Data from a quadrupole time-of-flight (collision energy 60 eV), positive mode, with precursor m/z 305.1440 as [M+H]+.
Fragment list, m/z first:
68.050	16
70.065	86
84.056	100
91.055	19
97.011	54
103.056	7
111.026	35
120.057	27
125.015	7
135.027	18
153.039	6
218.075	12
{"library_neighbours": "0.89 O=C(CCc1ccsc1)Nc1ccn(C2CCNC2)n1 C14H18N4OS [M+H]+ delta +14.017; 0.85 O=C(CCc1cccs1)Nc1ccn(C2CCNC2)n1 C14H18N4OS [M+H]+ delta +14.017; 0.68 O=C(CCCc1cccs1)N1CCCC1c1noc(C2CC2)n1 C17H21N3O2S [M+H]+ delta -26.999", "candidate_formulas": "C15H20N4OS (+3.1 ppm), C13H22FN2O3P (+5.0 ppm), C8H21FN4O7 (-8.9 ppm); 32 CHNOPSFCl formulas within 10 ppm", "formula": "C15H20N4OS", "smiles": "c1ccc(CCCC(=O)Nc2ccn(C3CCNC3)n2)s1"}
